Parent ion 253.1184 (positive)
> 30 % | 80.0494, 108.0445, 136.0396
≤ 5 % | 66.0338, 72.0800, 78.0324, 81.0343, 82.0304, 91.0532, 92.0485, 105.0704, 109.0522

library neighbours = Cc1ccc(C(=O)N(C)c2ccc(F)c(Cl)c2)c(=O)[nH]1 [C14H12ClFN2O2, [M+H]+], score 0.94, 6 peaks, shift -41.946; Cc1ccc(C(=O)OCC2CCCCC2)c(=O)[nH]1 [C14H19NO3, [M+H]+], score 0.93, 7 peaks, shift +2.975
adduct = [M+H]+
formula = C12H16N2O4
rdbe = 6
smiles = c1cc(C(=O)N(CCC)CC(=O)O)c(=O)[nH]c1C
instrument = Bruker timsTOF Pro 2
collision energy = 60 eV
ccs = 154.0
